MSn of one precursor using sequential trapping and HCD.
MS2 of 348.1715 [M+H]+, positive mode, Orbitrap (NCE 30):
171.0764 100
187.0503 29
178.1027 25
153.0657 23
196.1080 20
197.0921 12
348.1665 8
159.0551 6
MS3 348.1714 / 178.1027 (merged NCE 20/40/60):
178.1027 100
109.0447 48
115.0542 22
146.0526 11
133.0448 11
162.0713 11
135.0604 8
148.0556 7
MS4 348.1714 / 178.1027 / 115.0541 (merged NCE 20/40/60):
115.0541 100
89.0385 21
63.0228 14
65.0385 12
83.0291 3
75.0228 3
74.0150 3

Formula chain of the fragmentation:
C18H23FN3O3+, minus C7H10N2O3 gives C11H13FN+, minus C2H6FN gives C9H7+
MolecularFormula:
C18H22FN3O3
Give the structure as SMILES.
COCCn1ccc(C(=O)N2CCOC(c3cccc(F)c3)C2C)n1
